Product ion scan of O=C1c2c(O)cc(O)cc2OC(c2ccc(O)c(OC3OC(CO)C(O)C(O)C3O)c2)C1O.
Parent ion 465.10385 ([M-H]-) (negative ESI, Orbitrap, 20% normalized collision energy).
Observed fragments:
m/z: 125.02460 178.99864 257.08112 259.06024 275.05505 285.03918 303.04953 421.11224 437.10721 447.09177 465.10211
RelativeIntensity: 0.10 0.03 1.00 0.12 0.04 0.23 0.32 0.02 0.12 0.08 0.79
annotation: [C6H5O3-] [C8H3O5-] [C15H13O4-] [C14H11O5-] [C14H11O6-] [C15H9O6-] [C15H11O7-] [C20H21O10-] [C20H21O11-] [C21H19O11-] [C21H21O12-]
